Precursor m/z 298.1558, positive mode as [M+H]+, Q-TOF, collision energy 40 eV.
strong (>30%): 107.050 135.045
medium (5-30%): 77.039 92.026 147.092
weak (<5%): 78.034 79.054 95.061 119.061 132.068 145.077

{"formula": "C17H19N3O2", "smiles": "COc1cccc(C(=O)NC2CCN(c3ccccn3)C2)c1"}
